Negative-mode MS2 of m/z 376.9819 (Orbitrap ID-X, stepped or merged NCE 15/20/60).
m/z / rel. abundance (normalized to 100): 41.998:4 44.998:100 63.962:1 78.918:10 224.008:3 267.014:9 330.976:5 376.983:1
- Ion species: [M+HCOO]-
- Best-fit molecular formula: C11H13BrN2O3S
- SMILES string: O=C(N)CN1C(c2ccc(Br)cc2)CCS1(=O)=O
